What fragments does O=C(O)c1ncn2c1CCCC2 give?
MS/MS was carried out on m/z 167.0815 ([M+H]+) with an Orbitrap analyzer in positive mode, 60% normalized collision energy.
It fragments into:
S 30-100%: 94.0649 167.0816 [C8H11N2O2+]
M 5-30%: 67.0539 80.0492 95.0489 104.0492 [C7H6N+] 121.0759 [C7H9N2+] 149.0709 [C8H9N2O+]
